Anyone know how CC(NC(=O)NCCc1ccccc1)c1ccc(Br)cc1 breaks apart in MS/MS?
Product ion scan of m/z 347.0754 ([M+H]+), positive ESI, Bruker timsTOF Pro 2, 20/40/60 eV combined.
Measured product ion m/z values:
77.039 -> 0.08 <C6H5+>; 78.047 -> 0.12 <C6H6+>; 79.055 -> 0.08 <C6H7+>; 103.055 -> 0.20 <C8H7+>; 104.063 -> 0.91 <C8H8+>; 105.070 -> 1.00 <C8H9+>; 122.097 -> 0.21 <C8H12N+>; 165.103 -> 0.42 <C9H13N2O+>; 182.981 -> 0.42 <C8H8Br+>; 347.076 -> 0.13 <C17H20BrN2O+>
